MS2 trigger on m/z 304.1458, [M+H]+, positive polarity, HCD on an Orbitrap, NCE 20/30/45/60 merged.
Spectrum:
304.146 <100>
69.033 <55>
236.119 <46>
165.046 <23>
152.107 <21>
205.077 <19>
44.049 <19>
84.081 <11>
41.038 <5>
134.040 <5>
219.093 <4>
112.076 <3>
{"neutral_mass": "303.1383", "fragments": "236.119 C12H15FN3O+, 205.077 C11H10FN2O+, 165.046 C8H6FN2O+, 152.107 C9H14NO+, 84.081 C5H10N+, 69.033 C4H5O+, 44.049 C2H6N+, 41.038 C3H5+", "formula": "C16H18FN3O2", "rdbe": "9", "smiles": "Fc1ccc2nc(N3CC(CN(C)C(=O)C4CC4)C3)oc2c1"}
